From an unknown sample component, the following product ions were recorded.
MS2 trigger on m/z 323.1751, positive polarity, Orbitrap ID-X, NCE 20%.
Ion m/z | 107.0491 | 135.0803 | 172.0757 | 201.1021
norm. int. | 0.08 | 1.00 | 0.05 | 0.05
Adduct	[M+H]+
Precursor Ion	C20H23N2O2+
Fragments	201.1021 C12H13N2O+; 135.0803 C9H11O+; 107.0491 C7H7O+
Diagnostic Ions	107.0491 = hydroxybenzyl
Formula	C20H22N2O2
Groups	amide, benzene ring, indole
Smiles	CCOc1ccc(CNC(=O)CCc2cccc3[nH]ccc23)cc1
Name	N-[(4-ETHOXYPHENYL)METHYL]-3-(1H-INDOL-4-YL)PROPANAMIDE
